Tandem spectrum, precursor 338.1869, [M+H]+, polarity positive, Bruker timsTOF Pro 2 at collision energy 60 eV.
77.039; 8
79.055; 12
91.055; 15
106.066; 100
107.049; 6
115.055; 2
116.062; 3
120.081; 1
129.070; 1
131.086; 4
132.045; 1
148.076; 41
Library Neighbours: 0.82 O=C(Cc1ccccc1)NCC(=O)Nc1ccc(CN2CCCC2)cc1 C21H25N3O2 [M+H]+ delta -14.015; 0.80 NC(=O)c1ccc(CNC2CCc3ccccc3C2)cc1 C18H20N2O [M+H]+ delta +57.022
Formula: C20H23N3O2
Diagnostic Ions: 91.055 = benzyl/tropylium, 77.039 = phenyl
Smiles: C(C)(=O)Nc1cccc(CNC(=O)N2CC(C)C2c2ccccc2)c1
